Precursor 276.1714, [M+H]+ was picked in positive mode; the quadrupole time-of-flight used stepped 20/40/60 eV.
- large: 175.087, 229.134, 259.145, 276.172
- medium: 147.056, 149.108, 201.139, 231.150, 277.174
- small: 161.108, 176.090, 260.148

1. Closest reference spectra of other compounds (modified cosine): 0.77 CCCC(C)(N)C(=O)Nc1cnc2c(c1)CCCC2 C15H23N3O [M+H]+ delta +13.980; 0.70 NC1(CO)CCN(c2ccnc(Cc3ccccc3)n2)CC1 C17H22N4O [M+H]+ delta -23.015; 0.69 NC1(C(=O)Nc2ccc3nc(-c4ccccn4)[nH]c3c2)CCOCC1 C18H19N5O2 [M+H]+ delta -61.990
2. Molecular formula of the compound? C15H21N3O2
3. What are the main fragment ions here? 259.145 C15H19N2O2+, 231.150 C14H19N2O+, 229.134 C14H17N2O+, 201.139 C13H17N2+, 175.087 C10H11N2O+, 161.108 C10H13N2+, 149.108 C9H13N2+, 147.056 C8H7N2O+
4. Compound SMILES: NC1(C(=O)Nc2cnc3c(c2)CCCC3)CCOCC1
